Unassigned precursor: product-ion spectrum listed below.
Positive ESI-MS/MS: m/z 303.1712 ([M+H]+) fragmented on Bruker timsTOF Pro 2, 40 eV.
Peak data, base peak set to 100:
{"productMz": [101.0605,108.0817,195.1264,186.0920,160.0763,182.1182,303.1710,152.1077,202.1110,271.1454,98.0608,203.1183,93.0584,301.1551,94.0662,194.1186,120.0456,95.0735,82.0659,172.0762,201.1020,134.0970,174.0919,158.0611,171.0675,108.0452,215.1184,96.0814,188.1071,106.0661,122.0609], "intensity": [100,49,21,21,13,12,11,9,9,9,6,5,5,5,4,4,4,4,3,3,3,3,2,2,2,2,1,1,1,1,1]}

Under [M+H]+, neutral M equals 303.1712 - 1.0073 = 302.1639 Da.
Candidates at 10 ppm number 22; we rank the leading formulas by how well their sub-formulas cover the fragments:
C17H22N2O3 +2.9 ppm, 94%
C11H23N6O2P +6.3 ppm, 93%
C10H19FN8O2 +8.0 ppm, 90%
C8H24FN6O3P +2.5 ppm, 89%
Formula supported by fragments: C17H22N2O3, +2.9 ppm, RDBE 8.
Peak-by-peak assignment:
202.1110 C12H14N2O+, loss of C5H9O2
186.0920 C12H12NO+, loss of C5H11NO2
182.1182 C10H16NO2+, loss of C7H7NO
160.0763 C10H10NO+, loss of C7H13NO2
152.1077 C9H14NO+, loss of C8H9NO2
108.0817 C7H10N+, loss of C10H13NO3
101.0605 C5H9O2+, loss of C12H14N2O
Identified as methyl 4-[4-(1,3-benzoxazol-2-yl)piperidin-1-yl]butanoate (C17H22N2O3); SMILES: COC(=O)CCCN1CCC(c2nc3ccccc3o2)CC1
